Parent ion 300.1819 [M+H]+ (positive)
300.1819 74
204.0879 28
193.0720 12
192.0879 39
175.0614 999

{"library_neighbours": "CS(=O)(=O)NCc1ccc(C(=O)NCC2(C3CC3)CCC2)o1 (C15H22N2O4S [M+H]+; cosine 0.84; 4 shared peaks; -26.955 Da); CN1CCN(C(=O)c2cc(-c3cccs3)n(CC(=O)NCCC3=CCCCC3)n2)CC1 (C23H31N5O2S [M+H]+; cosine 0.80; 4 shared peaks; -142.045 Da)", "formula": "C16H21N5O", "precursor_ion": "C16H22N5O+", "smiles": "Cn1ccc(-c2[nH]ncc2C(=O)NC2CC23CCCCC3)n1", "instrument": "Orbitrap ID-X", "collision_energy": "20% (normalized)"}
